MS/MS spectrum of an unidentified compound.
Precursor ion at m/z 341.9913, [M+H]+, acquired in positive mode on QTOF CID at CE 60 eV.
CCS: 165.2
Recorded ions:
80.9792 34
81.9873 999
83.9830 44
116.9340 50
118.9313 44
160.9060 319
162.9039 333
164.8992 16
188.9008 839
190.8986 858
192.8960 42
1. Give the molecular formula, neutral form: C12H12BrN3O2S
2. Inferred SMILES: Cc1nc(C2CCCN2C(=O)c2csc(Br)c2)no1
